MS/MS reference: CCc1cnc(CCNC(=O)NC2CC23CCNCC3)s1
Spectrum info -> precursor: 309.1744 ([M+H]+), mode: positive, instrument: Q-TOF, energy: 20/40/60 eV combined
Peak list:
309.1756  999 <C15H25N4OS+>
183.0596  731 <C8H11N2OS+>
140.0537  603 <C7H10NS+>
157.0803  402 <C7H13N2S+>
153.1031  370 <C8H13N2O+>
110.0972  335 <C7H12N+>
128.0538  250 <C6H10NS+>
127.1238  172 <C7H15N2+>
125.0301  110 <C6H7NS+>
87.0271  69
127.0459  67 <C6H9NS+>
112.0223  44 <C5H6NS+>
81.0709  22 <C6H9+>
